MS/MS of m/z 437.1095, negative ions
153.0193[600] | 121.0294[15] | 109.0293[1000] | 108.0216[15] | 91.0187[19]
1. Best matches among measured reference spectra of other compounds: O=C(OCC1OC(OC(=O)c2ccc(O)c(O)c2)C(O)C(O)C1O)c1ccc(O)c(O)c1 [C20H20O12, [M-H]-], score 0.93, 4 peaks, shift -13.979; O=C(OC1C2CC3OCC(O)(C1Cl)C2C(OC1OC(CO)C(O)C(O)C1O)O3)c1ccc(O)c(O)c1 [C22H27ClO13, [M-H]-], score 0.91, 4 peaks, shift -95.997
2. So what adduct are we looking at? [M-H]-
3. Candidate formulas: C14H21ClF2N8O2S (+0.7 ppm), C16H27ClN4O4S2 (+1.3 ppm), C20H22O11 (+1.3 ppm), C10H28ClN8O3PS2 (+3.6 ppm), C15H24Cl2N6O5 (-4.0 ppm); 148 CHNOPSFCl formulas within 5 ppm
4. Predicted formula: C20H22O11
5. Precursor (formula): C20H21O11-
6. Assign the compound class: Organooxygen compounds / Carbohydrates and carbohydrate conjugates
7. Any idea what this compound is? Oreganol
8. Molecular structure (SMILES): O=C(OCc1ccc(OC2OC(CO)C(O)C(O)C2O)c(O)c1)c1ccc(O)c(O)c1
9. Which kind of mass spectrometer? Orbitrap ID-X
10. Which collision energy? NCE 60
